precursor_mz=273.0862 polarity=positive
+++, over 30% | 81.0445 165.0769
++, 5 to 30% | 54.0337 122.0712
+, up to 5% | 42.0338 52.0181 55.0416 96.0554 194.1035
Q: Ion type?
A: [M+H]+
Q: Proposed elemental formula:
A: C9H13ClN6O2
Q: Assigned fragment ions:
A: 194.1035 C8H12N5O+; 165.0769 C7H9N4O+; 122.0712 C6H8N3+
Q: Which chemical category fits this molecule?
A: Pyrimidines and pyrimidine derivatives
Q: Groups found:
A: urea, pyrimidine
Q: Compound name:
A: Nimustine
Q: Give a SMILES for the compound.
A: Cc1ncc(CNC(=O)N(CCCl)N=O)c(N)n1
Q: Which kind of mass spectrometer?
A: Orbitrap ID-X, MSn scans merged into one pseudo-MS2
Q: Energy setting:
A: stepped or merged NCE 15/20/40/60
